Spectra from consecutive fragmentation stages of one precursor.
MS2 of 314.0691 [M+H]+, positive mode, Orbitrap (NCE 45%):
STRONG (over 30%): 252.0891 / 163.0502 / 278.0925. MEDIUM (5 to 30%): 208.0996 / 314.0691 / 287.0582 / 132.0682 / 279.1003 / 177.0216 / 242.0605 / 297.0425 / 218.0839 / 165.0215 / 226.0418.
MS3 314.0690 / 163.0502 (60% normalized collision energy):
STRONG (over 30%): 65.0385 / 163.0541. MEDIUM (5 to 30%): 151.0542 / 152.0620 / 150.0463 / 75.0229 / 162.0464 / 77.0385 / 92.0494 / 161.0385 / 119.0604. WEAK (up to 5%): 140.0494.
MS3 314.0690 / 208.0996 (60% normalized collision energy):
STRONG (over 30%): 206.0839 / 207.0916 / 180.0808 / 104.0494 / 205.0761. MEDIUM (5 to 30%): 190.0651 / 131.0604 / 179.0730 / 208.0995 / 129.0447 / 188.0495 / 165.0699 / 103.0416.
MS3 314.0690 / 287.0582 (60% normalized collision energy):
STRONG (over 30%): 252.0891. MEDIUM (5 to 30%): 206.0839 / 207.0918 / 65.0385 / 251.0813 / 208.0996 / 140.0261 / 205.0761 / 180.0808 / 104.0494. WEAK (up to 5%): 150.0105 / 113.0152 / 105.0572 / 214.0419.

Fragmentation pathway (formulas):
C16H13ClN3O2+, minus CHN gives C15H12ClN2O2+
What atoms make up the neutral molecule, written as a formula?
C16H12ClN3O2
Elucidated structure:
Nc1c(-c2ccc(Cl)cc2)cnn1-c1ccc(C(=O)O)cc1
What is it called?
4-[5-amino-4-(4-chlorophenyl)-1H-pyrazol-1-yl]benzoic acid
